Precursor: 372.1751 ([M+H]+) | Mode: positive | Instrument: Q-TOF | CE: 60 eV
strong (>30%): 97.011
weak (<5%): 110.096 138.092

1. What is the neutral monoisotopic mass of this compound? 371.1667
2. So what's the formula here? C20H25N3O2S
3. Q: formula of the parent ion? C20H26N3O2S+
4. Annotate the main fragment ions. 138.092 C8H12NO+, 97.011 C5H5S+
5. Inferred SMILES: C1CN(C(=O)c2cccn2Cc2cccs2)CCC1N1CCCCC1=O
